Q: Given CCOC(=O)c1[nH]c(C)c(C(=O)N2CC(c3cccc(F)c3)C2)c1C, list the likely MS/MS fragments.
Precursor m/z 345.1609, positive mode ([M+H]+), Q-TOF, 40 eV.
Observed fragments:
109.045(34.8%) <C7H6F+>
120.045(2.3%) <C7H6NO+>
135.061(5.3%) <C9H8F+>
147.056(5.7%)
148.040(100.0%) <C8H6NO2+>
166.051(2.4%) <C8H8NO3+>
177.066(3.6%)
299.120(16.2%) <C17H16FN2O2+>
